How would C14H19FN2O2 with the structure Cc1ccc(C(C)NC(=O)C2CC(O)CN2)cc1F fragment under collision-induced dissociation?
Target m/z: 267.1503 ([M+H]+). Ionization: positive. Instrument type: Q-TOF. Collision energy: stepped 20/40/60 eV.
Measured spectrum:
{68.050 <0.024>, 86.060 <0.441>, 91.055 <0.201>, 109.045 <0.070>, 115.055 <0.388>, 117.070 <0.192>, 122.053 <0.037>, 131.082 <0.202>, 135.061 <0.049>, 137.077 <1.000>, 267.151 <0.064>}
